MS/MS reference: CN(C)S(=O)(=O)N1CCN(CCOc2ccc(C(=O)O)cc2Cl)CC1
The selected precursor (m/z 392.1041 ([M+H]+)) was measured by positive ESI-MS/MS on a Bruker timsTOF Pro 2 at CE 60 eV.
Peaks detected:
+++, 30-100%: 82.066,111.092
++, 5-30%: 70.066,83.061,83.073,84.069,97.077,99.092
